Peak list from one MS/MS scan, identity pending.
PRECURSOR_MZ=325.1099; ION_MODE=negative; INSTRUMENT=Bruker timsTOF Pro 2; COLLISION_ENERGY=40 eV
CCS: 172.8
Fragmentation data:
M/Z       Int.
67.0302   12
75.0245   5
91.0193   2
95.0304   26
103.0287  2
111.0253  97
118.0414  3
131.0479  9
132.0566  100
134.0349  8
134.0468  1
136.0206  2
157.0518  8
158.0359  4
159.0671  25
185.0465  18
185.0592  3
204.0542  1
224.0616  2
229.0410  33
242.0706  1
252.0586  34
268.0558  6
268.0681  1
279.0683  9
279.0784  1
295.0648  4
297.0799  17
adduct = [M-H]-
precursor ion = C17H14FN4O2-
formula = C17H15FN4O2
rdbe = 12
name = 2-ethoxy-3-fluoro-N-[4-(1H-pyrazol-1-yl)pyridin-3-yl]benzamide
smiles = CCOc1c(F)cccc1C(=O)Nc1cnccc1-n1cccn1
